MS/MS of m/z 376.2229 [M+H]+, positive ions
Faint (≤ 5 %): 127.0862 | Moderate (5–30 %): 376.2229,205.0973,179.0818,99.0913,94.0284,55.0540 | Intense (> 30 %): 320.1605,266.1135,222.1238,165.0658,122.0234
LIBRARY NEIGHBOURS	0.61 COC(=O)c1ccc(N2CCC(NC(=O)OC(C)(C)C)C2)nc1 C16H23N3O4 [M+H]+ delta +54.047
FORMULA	C20H29N3O4
FRAGMENTS	266.1135 C12H16N3O4+; 222.1238 C11H16N3O2+; 122.0234 C6H4NO2+
GROUPS	amide, carbamate, pyridine, piperazine
SMILES	CC1CN(C(=O)OC(C)(C)C)CCN1C(=O)c1ccnc(OCC2CC2)c1
INSTRUMENT	Orbitrap ID-X
COLLISION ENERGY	stepped or merged NCE 20/30/60
